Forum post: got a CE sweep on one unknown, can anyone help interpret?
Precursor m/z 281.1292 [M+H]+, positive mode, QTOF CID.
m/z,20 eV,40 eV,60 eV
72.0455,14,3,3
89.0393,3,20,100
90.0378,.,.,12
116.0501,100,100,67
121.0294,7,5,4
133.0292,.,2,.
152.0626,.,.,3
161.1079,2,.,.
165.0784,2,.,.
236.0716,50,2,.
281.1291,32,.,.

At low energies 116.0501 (C8H6N+) dominates the spectrum; 89.0393 (C7H5+) does so at high energies.
- Assign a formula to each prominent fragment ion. 236.0716 C15H10NO2+; 116.0501 C8H6N+; 89.0393 C7H5+; 72.0455 C3H6NO+
- Molecular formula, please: C17H16N2O2
- Resolved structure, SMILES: CN(C)C(=O)c1ccccc1OCc1cccc(C#N)c1
